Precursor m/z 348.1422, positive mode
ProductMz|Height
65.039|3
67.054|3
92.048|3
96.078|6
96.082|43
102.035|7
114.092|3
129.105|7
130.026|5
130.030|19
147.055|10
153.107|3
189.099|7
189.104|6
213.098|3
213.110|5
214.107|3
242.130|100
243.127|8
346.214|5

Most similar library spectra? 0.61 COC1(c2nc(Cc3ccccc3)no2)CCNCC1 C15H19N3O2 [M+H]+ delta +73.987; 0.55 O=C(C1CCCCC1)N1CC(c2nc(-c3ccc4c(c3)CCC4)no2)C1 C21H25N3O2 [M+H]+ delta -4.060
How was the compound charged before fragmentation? [M+Na]+
What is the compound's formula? C17H19N5O2
What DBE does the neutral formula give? 11
Proposed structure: Cc1nc(CN2CCCC(NC(=O)c3cccc(C#N)c3)C2)no1
Instrument: Bruker timsTOF Pro 2
CE: stepped 20/40/60 eV
Collision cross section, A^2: 190.7
